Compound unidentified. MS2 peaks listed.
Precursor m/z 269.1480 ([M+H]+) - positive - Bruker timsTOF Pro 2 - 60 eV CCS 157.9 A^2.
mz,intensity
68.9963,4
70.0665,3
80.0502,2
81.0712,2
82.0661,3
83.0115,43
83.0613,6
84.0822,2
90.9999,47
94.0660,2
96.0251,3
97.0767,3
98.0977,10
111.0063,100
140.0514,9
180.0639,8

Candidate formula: C11H19F3N2O2. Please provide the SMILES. CC(C)(O)CN1CCN(C(=O)CC(F)(F)F)CC1.
